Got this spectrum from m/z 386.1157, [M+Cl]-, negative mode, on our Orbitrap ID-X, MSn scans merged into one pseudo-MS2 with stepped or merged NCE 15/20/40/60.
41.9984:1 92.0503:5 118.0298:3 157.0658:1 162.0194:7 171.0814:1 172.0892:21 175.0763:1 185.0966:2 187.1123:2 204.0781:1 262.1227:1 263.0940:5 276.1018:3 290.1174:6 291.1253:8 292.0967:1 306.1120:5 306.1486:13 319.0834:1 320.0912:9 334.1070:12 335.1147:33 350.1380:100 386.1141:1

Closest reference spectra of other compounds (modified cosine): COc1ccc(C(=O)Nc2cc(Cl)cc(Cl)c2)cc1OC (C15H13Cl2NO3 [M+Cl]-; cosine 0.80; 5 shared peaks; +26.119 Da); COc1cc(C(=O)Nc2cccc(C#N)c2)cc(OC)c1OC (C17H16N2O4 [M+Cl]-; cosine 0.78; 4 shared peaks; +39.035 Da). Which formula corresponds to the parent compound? C21H21NO4. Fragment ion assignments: 350.1380 C21H20NO4-, 335.1147 C20H17NO4-, 334.1070 C20H16NO4-, 320.0912 C19H14NO4-, 306.1486 C20H20NO2-. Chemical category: Anilides. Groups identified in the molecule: carboxylic acid, amide, ketone, benzene ring. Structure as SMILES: CC1(C)C(=O)C(C)(C)c2cc(C(=O)Nc3ccc(C(=O)O)cc3)ccc21.
